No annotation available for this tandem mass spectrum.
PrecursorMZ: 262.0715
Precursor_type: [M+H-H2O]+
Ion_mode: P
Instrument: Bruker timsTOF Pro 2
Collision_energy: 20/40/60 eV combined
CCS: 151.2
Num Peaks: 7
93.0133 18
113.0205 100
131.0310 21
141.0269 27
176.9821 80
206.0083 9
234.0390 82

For [M+H-H2O]+ the neutral molecule weighs 262.0715 + 17.0033 = 279.0748.
Candidates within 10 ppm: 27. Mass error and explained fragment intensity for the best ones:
C11H15F2NO3S +2.6 ppm, 100%
C8H14ClN5O4 +4.9 ppm, 95%
C8H13F4NO5 +6.5 ppm, 86%
m/z 93.0133 fits C6H2F+ from C11H15F2NO3S but has no sub-formula in C8H14ClN5O4.
Going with C11H15F2NO3S here - most fragments fit it, +2.6 ppm off, RDBE 4.
Identify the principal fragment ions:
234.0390 C9H10F2NO2S+, loss of ethylene (C2H4)
206.0083 C7H6F2NO2S+, loss of C4H8
176.9821 C6H3F2O2S+, loss of C5H11N
113.0205 C6H3F2+, loss of C5H11NO2S
93.0133 C6H2F+, loss of C5H12FNO2S
This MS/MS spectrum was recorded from Fc1ccc(S(=O)(=O)NC(CC)CCO)cc1F, which has the formula C11H15F2NO3S.
